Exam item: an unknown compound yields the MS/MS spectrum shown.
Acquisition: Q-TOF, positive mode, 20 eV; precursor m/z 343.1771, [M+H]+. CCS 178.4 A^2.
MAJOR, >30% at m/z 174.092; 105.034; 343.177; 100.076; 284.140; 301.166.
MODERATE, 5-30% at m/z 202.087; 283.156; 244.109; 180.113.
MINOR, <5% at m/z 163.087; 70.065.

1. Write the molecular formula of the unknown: C18H22N4O3
2. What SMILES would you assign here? CC(=O)NC(C)(C)c1noc(C2CCCN2C(=O)c2ccccc2)n1
